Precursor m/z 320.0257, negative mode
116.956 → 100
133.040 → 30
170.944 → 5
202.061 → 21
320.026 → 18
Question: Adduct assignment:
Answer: [M-H]-
Question: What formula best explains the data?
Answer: C14H12ClN3O2S
Question: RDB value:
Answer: 10
Question: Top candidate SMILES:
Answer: O=C(NCCn1cc(-c2ccoc2)cn1)c1ccc(Cl)s1
Question: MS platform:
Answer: Orbitrap ID-X
Question: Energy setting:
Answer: NCE 20
